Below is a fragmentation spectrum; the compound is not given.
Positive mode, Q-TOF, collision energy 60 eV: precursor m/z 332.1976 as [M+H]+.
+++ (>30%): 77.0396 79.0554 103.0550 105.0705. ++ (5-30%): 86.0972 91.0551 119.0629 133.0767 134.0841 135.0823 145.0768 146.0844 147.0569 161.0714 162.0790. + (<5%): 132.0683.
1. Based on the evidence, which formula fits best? C18H25N3O3
2. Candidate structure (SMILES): COc1ccc(C)cc1Cc1noc(C(CC(C)C)NC(C)=O)n1
